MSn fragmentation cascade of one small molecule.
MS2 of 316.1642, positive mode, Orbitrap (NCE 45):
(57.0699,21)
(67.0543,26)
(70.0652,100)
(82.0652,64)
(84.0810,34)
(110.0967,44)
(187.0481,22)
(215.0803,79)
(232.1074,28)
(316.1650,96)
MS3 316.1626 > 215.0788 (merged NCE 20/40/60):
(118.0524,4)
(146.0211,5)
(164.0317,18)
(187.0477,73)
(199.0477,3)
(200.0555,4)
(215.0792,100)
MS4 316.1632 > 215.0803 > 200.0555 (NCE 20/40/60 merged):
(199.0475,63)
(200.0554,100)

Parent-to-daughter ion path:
C15H21F3N3O+ -(C5H11NO)-> C10H10F3N2+ -(CH3)-> C9H7F3N2+
Which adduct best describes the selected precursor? [M+H]+. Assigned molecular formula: C15H20F3N3O. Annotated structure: FC(F)(F)c1ccnc(NC2CCN(C3CCOCC3)C2)c1. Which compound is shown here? N-[1-(oxan-4-yl)pyrrolidin-3-yl]-4-(trifluoromethyl)pyridin-2-amine.
